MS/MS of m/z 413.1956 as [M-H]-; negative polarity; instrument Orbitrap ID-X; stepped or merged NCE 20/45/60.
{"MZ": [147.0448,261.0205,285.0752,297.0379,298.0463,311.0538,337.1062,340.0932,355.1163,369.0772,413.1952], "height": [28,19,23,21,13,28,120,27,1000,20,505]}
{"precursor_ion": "C24H29O6-", "formula": "C24H30O6", "np_class": "Polyketides / Phloroglucinols / Dimeric phloroglucinols", "name": "Myrtucommulone B", "smiles": "CC(C)C(=O)c1c(O)cc(O)c2c1OC1=C(C(=O)C(C)(C)C(=O)C1(C)C)C2C(C)C", "reported_from": "Myrtus communis"}
